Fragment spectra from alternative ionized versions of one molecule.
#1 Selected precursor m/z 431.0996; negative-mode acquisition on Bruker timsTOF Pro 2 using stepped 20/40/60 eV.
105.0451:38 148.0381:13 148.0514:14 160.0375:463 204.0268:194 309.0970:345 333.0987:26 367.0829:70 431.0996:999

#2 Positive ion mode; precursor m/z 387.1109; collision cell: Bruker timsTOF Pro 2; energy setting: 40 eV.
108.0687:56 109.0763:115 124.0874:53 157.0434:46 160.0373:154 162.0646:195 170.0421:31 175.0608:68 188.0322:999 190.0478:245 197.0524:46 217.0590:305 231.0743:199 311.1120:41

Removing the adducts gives 386.1014 from 431.0996 as [M+HCOO]-, 386.1036 from 387.1109 as [M+H]+.
Formula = C16H17F3N4O2S
Fragments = from the [M+H]+ precursor, 231.0743 C10H10F3N2O+, 217.0590 C9H8F3N2O+, 190.0478 C8H7F3NO+, 188.0322 C8H5F3NO+, 162.0646 C8H8N3O+
Smiles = Cc1nc(C(F)(F)F)ccc1C(=O)N1CCS(=O)CC1c1cnn(C)c1
